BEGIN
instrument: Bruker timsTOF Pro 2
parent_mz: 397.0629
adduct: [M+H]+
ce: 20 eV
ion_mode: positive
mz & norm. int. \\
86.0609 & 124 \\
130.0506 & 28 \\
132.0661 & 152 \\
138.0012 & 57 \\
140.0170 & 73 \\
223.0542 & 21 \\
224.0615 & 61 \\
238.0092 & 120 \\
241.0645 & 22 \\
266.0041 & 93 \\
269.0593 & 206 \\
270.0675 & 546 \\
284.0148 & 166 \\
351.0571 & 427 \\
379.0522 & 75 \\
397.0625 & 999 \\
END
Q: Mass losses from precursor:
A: CH2O2 (formic acid (or H2O + CO)) to 351.0571
Q: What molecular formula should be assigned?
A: C17H17ClN2O5S
Q: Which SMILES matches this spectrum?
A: O=C(O)C1COCCN1C(=O)Cc1csc(COc2ccc(Cl)cc2)n1
